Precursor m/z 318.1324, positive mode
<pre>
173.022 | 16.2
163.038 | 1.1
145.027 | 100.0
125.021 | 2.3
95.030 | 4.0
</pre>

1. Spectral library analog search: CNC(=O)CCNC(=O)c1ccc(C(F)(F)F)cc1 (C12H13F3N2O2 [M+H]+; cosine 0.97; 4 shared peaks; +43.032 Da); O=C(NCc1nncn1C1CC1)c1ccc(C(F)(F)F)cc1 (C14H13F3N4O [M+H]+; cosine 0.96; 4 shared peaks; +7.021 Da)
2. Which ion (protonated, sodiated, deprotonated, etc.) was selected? [M+H]+
3. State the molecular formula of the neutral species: C15H18F3NO3
4. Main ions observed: 173.022 C8H4F3O+; 145.027 C7H4F3+
5. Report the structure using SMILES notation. COC1(CO)CCN(C(=O)c2cccc(C(F)(F)F)c2)CC1
6. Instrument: Bruker timsTOF Pro 2
7. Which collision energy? 60 eV
8. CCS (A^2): 171.0
